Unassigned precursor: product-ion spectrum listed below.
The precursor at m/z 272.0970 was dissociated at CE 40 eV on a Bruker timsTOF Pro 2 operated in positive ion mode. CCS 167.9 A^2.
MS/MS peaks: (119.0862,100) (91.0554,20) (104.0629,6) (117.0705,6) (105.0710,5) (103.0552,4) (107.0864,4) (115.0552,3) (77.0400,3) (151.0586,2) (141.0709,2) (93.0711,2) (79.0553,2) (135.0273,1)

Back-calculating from [M+H]+, 272.0970 - 1.0073 yields a neutral mass of 271.0897 Da.
My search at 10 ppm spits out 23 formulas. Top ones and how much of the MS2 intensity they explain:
C7H12F3N5O3 +1.8 ppm, 100%
C13H13N5S +2.1 ppm, 100%
C10H11F2N5O2 +6.1 ppm, 100%
While C13H13N5S and C7H12F3N5O3 explain an equal share of the peaks, the assignment goes to C13H13N5S (+2.1 ppm, RDBE 10).
Interpretation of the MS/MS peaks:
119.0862 C9H11+, loss of C4H3N5S
117.0705 C9H9+, loss of C4H5N5S
107.0864 C8H11+, loss of C5H3N5S
105.0710 C8H9+, loss of C5H5N5S
104.0629 C8H8+, loss of C5H6N5S
103.0552 C8H7+, loss of C5H7N5S
91.0554 C7H7+, loss of C6H7N5S; benzyl/tropylium
Annotation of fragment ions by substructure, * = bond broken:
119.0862 *Cc1cc(C)ccc1C
117.0705 *Cc1cc(C)ccc1C
107.0864 *c1cc(C)ccc1C
105.0710 *c1cc(C)ccc1C
Formula C13H13N5S - structure Cc1ccc(C)c(CSc2ccc3nnnn3n2)c1.
